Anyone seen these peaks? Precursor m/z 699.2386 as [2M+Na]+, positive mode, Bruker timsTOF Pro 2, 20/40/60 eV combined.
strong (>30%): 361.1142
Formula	C17H17F3N2O2
Precursor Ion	C34H34F6N4NaO4+
